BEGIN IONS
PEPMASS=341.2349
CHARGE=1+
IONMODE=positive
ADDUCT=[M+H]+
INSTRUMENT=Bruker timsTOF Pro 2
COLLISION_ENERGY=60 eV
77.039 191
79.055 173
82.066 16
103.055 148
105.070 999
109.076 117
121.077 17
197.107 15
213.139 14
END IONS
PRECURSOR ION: C20H29N4O+
DIAGNOSTIC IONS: 77.039 = phenyl
FORMULA: C20H28N4O
RDBE: 9
SMILES: Cc1cc(C)n(CC(=O)N2CCCN(Cc3ccccc3C)CC2)n1
